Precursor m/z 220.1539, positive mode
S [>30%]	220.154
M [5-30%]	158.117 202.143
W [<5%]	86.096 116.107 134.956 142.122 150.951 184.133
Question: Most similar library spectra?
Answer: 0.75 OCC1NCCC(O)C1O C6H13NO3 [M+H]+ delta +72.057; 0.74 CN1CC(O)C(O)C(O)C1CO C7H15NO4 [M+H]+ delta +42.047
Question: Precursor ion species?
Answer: [M+H]+
Question: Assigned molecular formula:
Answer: C10H21NO4
Question: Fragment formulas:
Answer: 202.143 C10H20NO3+; 158.117 C8H16NO2+
Question: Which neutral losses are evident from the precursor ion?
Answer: H2O (water) to 202.143
Question: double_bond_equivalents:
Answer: 1
Question: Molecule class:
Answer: Piperidines
Question: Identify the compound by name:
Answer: Miglustat
Question: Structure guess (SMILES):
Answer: CCCCN1CC(O)C(O)C(O)C1CO
Question: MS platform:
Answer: Orbitrap ID-X
Question: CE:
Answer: NCE 20%
